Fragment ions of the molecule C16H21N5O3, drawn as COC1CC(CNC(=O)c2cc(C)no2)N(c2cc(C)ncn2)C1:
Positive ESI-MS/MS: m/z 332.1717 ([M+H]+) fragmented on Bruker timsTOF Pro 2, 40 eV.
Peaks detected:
MZ | rel_int | label
:--- | :--- | :---
174.1033 | 1.00 | C10H12N3+
134.0723 | 0.47 | C7H8N3+
206.1300 | 0.21 | C11H16N3O+
110.0245 | 0.20 | C5H4NO2+
166.0983 | 0.13 | C8H12N3O+
93.0453 | 0.08 | C5H5N2+
122.0724 | 0.07 | C6H8N3+
191.0825 | 0.07 | C10H11N2O2+
109.0640 | 0.07 | 
82.0296 | 0.06 | C4H4NO+
160.0879 | 0.06 | C9H10N3+
146.0729 | 0.06 | C8H8N3+
147.0927 | 0.06 | C9H11N2+
148.0888 | 0.05 | C8H10N3+
107.0614 | 0.05 | C6H7N2+
159.0797 | 0.05 | 
172.0874 | 0.04 | C10H10N3+
133.0772 | 0.04 | C8H9N2+
157.0768 | 0.03 | C10H9N2+
165.0666 | 0.02 | C8H9N2O2+
